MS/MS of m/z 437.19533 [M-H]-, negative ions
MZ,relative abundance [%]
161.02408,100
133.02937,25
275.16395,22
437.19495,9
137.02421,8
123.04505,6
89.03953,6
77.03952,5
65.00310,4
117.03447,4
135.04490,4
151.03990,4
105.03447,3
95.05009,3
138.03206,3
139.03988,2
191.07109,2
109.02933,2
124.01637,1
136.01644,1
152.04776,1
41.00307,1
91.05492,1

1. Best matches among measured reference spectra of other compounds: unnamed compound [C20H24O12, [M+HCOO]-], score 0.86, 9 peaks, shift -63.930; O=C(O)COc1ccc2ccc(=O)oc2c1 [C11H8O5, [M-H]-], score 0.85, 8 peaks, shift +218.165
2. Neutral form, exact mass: 438.2042
3. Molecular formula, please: C26H30O6
4. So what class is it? Phenylpropanoids and polyketides > Flavonoids > Flavans
5. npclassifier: Shikimates and Phenylpropanoids; Flavonoids; Flavanones
6. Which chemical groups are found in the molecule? ketone, phenol, methoxy, benzene ring, prenyl
7. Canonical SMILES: C=C(C)C(CC=C(C)C)Cc1c(O)cc(OC)c2c1OC(c1ccc(O)cc1O)CC2=O
8. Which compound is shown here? Kurarinone
9. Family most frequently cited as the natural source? Fabaceae
10. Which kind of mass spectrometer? Orbitrap ID-X, MSn scans merged into one pseudo-MS2
11. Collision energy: stepped or merged NCE 15/20/40/60
